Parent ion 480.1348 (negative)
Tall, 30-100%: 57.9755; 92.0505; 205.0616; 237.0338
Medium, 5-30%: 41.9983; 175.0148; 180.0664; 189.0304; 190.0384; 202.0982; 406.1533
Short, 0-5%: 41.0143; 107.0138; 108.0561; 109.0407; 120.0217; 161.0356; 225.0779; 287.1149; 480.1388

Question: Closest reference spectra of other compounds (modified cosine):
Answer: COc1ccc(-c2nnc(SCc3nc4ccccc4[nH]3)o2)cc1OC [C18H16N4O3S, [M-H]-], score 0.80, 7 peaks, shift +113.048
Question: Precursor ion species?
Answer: [M-H]-
Question: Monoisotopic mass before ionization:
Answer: 481.1420
Question: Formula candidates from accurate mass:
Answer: C23H23N5O5S (+0.2 ppm), C15H24F5N5O5S (+0.5 ppm), C18H30Cl2N5O4P (+1.7 ppm), C10H25ClF5N9O3S (+2.3 ppm), C20H30ClFNO7P (-2.4 ppm); 158 CHNOPSFCl formulas within 5 ppm
Question: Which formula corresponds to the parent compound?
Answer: C23H23N5O5S
Question: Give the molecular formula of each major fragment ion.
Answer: 237.0338 C10H9N2O3S-, 205.0616 C10H9N2O3-, 190.0384 C9H6N2O3-, 57.9755 CNS-, 41.9983 CNO-
Question: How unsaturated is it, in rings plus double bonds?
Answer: 15
Question: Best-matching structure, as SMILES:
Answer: c1(OC)cc(-c2nnc(SCC(=O)Nc3c(C)n(C)n(-c4ccccc4)c3=O)o2)ccc1OC
Question: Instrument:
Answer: Orbitrap ID-X, MSn scans merged into one pseudo-MS2
Question: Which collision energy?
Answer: NCE 20/30/40/60 merged
